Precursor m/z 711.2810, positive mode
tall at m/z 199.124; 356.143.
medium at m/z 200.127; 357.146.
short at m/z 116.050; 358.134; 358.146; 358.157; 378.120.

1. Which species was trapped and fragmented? [2M+H]+
2. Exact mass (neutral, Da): 355.1354
3. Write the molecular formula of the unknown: C19H21N3O2S
4. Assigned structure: N#Cc1cccc(CN2CCC(NS(=O)(=O)c3ccccc3)CC2)c1
5. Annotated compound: N-{1-[(3-cyanophenyl)methyl]piperidin-4-yl}benzenesulfonamide
6. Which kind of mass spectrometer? Bruker timsTOF Pro 2
7. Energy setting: stepped 20/40/60 eV
8. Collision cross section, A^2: 256.0
